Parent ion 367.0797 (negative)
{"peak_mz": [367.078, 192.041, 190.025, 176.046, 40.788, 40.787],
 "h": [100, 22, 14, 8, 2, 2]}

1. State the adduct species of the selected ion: [M-H]-
2. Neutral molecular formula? C16H12N6O5
3. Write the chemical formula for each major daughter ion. 192.041 C8H6N3O3-, 190.025 C8H4N3O3-, 176.046 C8H6N3O2-
4. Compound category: Organoheterocyclic compounds > Benzimidazoles
5. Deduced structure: c1cc2nc(COCc3nc4ccc([N+](=O)[O-])cc4[nH]3)[nH]c2cc1[N+](=O)[O-]
6. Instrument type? Orbitrap ID-X
7. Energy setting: NCE 20
